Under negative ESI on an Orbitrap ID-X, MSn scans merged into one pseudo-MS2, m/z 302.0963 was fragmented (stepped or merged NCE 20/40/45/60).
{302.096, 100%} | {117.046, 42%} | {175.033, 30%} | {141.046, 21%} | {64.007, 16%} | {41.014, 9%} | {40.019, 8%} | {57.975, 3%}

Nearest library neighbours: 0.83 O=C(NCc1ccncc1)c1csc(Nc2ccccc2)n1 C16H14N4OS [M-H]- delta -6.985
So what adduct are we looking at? [M-H]-
Neutral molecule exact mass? 303.1041
Candidate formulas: C10H18ClN7S (+0.9 ppm), C15H17N3O2S (-1.9 ppm), C9H20Cl2FN5O (+2.3 ppm), C10H20F2NO5P (-3.8 ppm); 22 CHNOPSFCl formulas within 5 ppm
Top-ranked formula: C15H17N3O2S
Annotated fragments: 175.033 C9H7N2S-, 40.019 C2H2N-
Sum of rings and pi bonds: 9
Proposed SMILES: O=C(NCC1CCCO1)c1csc(Nc2ccccc2)n1
